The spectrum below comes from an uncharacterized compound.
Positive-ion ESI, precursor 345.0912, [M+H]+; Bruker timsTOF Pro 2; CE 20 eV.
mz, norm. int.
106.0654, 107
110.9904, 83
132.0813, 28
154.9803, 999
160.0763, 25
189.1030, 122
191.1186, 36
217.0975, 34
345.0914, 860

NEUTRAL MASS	344.0831
FORMULA	C17H16N2O4S
RDBE	11
GROUPS	carboxylic acid; amide; lactam; benzene ring; thiophene
SMILES	CN(C(=O)c1ccc(C(=O)O)s1)C1CCN(c2ccccc2)C1=O
